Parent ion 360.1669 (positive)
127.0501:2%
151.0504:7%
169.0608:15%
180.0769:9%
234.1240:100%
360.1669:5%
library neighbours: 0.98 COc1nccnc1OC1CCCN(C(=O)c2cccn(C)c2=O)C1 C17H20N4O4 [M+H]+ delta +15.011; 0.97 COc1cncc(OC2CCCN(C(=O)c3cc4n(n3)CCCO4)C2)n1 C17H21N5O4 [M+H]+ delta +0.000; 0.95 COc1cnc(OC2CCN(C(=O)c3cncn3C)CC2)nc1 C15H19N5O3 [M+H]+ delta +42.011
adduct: [M+H]+
neutral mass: 359.1594
candidate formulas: C9H23ClFN9O3 (-0.1 ppm), C17H21N5O4 (+0.8 ppm), C11H22N9O3P (+3.6 ppm); 32 CHNOPSFCl formulas within 5 ppm
formula: C17H21N5O4
fragments: 234.1240 C12H16N3O2+, 180.0769 C8H10N3O2+, 151.0504 C7H7N2O2+
groups: amide, methoxy, piperidine, pyrazole, pyrimidine
smiles: COc1cnc(OC2CCN(C(=O)c3cc4n(n3)CCCO4)CC2)nc1
instrument: Orbitrap ID-X
collision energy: 20% (normalized)
